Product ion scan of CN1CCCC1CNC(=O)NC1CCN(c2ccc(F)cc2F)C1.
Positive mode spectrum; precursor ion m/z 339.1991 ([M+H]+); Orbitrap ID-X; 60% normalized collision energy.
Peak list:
44.0493:0.03 56.0493:0.02 70.0648:0.24 96.0805:0.10 98.0961:1.00 140.0305:0.05 141.1021:0.55 182.0778:0.10.
